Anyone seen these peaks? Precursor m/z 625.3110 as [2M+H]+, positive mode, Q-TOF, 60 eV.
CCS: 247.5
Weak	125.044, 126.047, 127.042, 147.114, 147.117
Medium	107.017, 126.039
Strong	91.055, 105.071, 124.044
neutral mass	312.1508
formula	C15H24N2O3S
precursor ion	C30H49N4O6S2+
fragments	124.044 C3H10NO2S+; 105.071 C8H9+; 91.055 C7H7+
diagnostic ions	91.055 = benzyl/tropylium
smiles	CC(C)CC(NC(=O)NCCS(C)(=O)=O)c1ccccc1
